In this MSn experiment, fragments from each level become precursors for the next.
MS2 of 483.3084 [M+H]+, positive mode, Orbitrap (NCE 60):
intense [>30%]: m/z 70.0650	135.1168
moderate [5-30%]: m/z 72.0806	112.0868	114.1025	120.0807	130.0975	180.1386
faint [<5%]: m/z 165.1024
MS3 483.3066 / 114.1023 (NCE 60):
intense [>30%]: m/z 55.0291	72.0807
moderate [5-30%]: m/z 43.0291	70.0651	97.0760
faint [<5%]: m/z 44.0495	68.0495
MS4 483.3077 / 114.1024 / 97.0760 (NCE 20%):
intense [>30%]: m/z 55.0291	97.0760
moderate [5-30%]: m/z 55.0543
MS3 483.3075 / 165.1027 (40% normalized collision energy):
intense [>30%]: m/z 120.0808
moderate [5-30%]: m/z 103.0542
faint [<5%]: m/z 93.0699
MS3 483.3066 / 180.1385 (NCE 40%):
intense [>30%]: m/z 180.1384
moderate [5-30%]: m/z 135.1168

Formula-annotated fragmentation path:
C26H39N6O3+, minus C21H27N3O3 gives C5H12N3+, minus H3N gives C5H9N2+
C26H39N6O3+, minus C17H26N4O2 gives C9H13N2O+
C26H39N6O3+, minus C15H21N5O2 gives C11H18NO+
Which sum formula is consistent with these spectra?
C26H38N6O3
What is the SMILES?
NC(=O)C(Cc1ccccc1)NC(=O)C(CCCN=C(N)N)NC(=O)C12CC3CC(CC(C3)C1)C2
